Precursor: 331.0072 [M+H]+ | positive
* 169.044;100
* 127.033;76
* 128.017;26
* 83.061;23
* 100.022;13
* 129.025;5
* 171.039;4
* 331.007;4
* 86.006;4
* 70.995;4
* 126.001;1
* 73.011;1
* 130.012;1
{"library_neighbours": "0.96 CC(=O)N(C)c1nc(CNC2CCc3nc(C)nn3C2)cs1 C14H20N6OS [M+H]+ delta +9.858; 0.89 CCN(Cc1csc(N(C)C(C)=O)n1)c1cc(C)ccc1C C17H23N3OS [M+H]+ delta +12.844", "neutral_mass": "329.9997", "formula": "C13H12Cl2N2O2S", "fragments": "169.044 C7H9N2OS+, 128.017 C5H6NOS+, 127.033 C5H7N2S+, 100.022 C4H6NS+, 86.006 C3H4NS+", "rdbe": "8", "name": "N-{4-[(3,4-dichlorophenoxy)methyl]-1,3-thiazol-2-yl}-N-methylacetamide", "smiles": "CC(=O)N(C)c1nc(COc2ccc(Cl)c(Cl)c2)cs1", "instrument": "Bruker timsTOF Pro 2", "collision_energy": "20/40/60 eV combined", "ccs": "173.2"}
